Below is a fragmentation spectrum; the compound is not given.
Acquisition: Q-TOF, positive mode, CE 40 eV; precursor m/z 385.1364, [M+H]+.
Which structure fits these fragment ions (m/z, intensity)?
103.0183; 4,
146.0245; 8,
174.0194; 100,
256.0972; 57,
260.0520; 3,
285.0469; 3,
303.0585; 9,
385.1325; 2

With [M+H]+ as the ion type, we get M = 385.1364 - 1.0073 = 384.1291.
135 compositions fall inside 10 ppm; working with C21H18F2N2O3 (+1.5 ppm; RDBE 13).
Diagnostic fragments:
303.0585 C15H9F2N2O3+, loss of C6H10
260.0520 C14H8F2NO2+, loss of C7H11NO
256.0972 C15H14NO3+, loss of C6H5F2N
174.0194 C9H4NO3+, loss of C12H15F2N
103.0183 C7H3O+, loss of C14H16F2N2O2
Putative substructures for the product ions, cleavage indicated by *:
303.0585 *N1C(=O)c2ccc(C(=O)Nc3cc(F)ccc3F)cc2C1=O
256.0972 *C(=O)c1ccc2c(c1)C(=O)N(C1CCCCC1)C2=O
174.0194 *C(=O)c1ccc2c(c1)C(=O)N(*)C2=O
The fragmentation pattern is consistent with O=C(Nc1cc(F)ccc1F)c1ccc2c(c1)C(=O)N(C1CCCCC1)C2=O, formula C21H18F2N2O3.
